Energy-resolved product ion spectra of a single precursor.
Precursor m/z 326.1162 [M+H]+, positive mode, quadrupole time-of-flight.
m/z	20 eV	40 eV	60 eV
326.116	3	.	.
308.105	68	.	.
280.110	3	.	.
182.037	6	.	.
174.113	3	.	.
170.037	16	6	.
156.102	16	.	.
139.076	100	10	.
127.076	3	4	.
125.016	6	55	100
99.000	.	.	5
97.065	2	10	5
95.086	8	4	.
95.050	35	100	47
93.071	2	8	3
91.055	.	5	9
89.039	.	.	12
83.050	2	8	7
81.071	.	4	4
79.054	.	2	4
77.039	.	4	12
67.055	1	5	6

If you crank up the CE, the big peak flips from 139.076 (C8H11O2+) to 125.016 (C7H6Cl+).
formula	C16H20ClNO4
smiles	C1COCCC1C(CNC(=O)Cc1ccccc1Cl)C(=O)O
